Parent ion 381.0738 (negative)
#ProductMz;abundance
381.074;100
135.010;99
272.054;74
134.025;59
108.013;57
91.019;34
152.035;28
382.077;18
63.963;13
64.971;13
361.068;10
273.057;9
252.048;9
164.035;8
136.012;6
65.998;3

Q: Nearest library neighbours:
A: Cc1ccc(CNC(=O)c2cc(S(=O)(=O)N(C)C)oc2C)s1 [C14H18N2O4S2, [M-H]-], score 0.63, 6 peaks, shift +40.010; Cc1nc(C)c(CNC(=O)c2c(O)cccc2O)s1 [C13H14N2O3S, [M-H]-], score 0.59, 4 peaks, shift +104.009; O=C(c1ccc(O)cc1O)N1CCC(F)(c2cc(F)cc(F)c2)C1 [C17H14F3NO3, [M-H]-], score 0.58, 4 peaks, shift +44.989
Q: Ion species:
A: [M-H]-
Q: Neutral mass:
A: 382.0810
Q: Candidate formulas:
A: C14H17F3N2O5S (+0.1 ppm), C15H21F2O5PS (-1.2 ppm), C15H18F4N2OS2 (+3.7 ppm), C13H15N6O6P (+5.3 ppm); 187 CHNOPSFCl formulas within 10 ppm
Q: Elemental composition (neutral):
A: C14H17F3N2O5S
Q: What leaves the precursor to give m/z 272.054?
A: C2H7NO2S
Q: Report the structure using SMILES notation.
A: CN(C)S(=O)(=O)C1CN(C(=O)c2c(O)cccc2O)CC1C(F)(F)F
Q: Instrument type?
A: Bruker timsTOF Pro 2
Q: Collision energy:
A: stepped 20/40/60 eV
Q: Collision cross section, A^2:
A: 173.3
